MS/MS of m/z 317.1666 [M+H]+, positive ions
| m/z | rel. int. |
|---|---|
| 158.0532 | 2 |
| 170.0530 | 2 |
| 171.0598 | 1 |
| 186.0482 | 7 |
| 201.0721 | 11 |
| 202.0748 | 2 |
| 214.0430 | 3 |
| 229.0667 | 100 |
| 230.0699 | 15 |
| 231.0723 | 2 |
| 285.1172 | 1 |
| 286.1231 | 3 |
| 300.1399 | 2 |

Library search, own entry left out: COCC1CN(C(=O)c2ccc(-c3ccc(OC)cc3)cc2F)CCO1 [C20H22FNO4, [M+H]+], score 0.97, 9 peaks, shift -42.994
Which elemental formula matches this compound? C18H21FN2O2
Functional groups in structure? amide; methoxy; primary amine; benzene ring; aryl fluoride
Which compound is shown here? N-(1-aminopropan-2-yl)-3-fluoro-4'-methoxy-N-methyl-[1,1'-biphenyl]-4-carboxamide
Please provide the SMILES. COc1ccc(-c2ccc(C(=O)N(C)C(C)CN)c(F)c2)cc1
Which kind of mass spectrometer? Bruker timsTOF Pro 2
Collision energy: 40 eV
CCS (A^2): 182.5
